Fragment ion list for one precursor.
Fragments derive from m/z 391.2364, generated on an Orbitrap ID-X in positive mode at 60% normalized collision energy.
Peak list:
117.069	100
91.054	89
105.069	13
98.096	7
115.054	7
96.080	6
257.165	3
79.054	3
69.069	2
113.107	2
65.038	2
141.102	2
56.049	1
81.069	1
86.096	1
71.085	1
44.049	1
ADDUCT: [M+H]+
NEUTRAL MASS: 390.2307
PRECURSOR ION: C25H31N2O2+
FRAGMENTS: 117.069 C9H9+; 115.054 C9H7+; 105.069 C8H9+; 98.096 C6H12N+; 91.054 C7H7+
DIAGNOSTIC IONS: 91.054 = benzyl/tropylium
FORMULA: C25H30N2O2
RDBE: 12
GROUPS: benzene ring
SMILES: CCC(CC)(C1=NC(Cc2ccccc2)CO1)C1=NC(Cc2ccccc2)CO1
